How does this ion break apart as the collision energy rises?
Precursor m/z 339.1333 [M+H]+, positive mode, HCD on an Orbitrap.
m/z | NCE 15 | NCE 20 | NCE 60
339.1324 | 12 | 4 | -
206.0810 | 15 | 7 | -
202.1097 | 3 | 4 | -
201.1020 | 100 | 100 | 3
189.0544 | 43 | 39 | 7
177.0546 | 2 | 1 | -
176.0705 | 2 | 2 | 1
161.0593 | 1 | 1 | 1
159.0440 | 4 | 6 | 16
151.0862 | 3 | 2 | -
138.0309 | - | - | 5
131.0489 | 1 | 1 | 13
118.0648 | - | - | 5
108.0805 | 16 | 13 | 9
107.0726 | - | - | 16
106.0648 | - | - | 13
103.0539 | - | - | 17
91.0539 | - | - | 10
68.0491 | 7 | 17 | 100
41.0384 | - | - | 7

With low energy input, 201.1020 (C12H13N2O+) is the prominent product ion; with high energy input, 68.0491 (C4H6N+) is.
1. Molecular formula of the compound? C19H18N2O4
2. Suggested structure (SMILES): Cc1ccccc1NC(=O)NCC#CCOc1ccc2c(c1)OCO2
